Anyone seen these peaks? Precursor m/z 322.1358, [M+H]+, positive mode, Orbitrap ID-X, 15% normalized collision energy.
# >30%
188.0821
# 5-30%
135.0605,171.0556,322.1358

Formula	C19H16FN3O
Smiles	O=C(NC1CCc2ccc(F)cc21)c1cn[nH]c1-c1ccccc1
